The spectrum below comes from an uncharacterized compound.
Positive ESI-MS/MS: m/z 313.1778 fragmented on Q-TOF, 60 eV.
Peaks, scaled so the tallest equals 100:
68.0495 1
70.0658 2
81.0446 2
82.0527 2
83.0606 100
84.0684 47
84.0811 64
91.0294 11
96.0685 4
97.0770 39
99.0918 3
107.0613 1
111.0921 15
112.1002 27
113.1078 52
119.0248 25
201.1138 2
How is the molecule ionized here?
[M+H]+
Formula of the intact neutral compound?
C16H20N6O
Any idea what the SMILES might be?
CCN1CCN(C(=O)c2cc(C#N)c[nH]2)CC1c1nccn1C
Proper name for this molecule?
5-[4-ethyl-3-(1-methyl-1H-imidazol-2-yl)piperazine-1-carbonyl]-1H-pyrrole-3-carbonitrile
